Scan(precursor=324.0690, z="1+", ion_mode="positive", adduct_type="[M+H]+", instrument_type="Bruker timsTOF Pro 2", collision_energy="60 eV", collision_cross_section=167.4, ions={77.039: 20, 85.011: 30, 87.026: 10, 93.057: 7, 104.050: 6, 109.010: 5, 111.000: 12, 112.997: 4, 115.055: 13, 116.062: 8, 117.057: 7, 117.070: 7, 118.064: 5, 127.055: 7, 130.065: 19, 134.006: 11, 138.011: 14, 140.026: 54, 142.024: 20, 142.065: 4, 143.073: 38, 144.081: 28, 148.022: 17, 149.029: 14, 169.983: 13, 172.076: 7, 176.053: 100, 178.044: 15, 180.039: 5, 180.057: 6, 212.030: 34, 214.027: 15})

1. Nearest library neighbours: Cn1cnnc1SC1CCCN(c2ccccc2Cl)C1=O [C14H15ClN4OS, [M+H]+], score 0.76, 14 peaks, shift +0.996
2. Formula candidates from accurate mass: C13H14ClN5OS (+3.0 ppm), C9H19ClFNO6S (+3.6 ppm), C12H13ClF3N3O2 (-9.6 ppm); 75 CHNOPSFCl formulas within 10 ppm
3. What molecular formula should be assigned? C13H14ClN5OS
4. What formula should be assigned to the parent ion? C13H15ClN5OS+
5. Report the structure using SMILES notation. Cn1nnnc1SC1CCCN(c2ccccc2Cl)C1=O
